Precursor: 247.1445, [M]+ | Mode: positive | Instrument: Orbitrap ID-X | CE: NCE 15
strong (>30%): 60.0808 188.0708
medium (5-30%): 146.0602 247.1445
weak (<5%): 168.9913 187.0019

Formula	C14H19N2O2+
Precursor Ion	C14H19N2O2+
Fragments	188.0708 C11H10NO2+; 60.0808 C3H10N+
Np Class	Alkaloids > Tryptophan alkaloids > Simple indole alkaloids
Groups	carboxylic acid; quaternary ammonium; benzene ring; indole
Smiles	C[N+](C)(C)C(Cc1c[nH]c2ccccc12)C(=O)O
Name	Hypaphorine
Main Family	Fabaceae
